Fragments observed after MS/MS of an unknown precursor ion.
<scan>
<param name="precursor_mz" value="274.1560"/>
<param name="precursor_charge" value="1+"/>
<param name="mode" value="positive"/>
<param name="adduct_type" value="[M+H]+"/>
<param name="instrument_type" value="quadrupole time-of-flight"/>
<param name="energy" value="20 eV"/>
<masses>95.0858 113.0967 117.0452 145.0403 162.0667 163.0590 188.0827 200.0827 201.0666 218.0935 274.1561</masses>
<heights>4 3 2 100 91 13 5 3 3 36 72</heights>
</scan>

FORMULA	C15H19N3O2
SMILES	O1CCC(NC(=O)c2cc3cccnc3[nH]2)CC1(C)C
NAME	N-(2,2-dimethyloxan-4-yl)-1H-pyrrolo[2,3-b]pyridine-2-carboxamide
